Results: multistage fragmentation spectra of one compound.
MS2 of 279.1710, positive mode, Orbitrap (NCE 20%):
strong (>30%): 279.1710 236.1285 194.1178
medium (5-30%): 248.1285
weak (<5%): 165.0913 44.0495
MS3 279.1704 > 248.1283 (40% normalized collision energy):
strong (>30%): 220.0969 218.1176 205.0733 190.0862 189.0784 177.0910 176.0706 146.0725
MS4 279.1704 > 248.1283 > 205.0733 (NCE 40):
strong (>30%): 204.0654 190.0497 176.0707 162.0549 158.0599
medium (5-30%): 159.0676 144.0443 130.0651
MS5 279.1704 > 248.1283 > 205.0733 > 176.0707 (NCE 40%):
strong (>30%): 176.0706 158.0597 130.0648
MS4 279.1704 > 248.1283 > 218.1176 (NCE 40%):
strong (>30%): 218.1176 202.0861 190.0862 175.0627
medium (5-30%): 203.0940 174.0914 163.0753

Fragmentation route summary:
C15H23N2O3+ -(CH5N)-> C14H18NO3+ -(C3H7)-> C11H11NO3+ -(CHO)-> C10H10NO2+
C15H23N2O3+ -(CH5N)-> C14H18NO3+ -(CH2O)-> C13H16NO2+
Q: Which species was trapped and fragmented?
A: [M+H]+
Q: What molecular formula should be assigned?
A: C15H22N2O3
Q: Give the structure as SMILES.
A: CNCCC(=O)N1CCc2cc(OC)c(OC)cc2C1
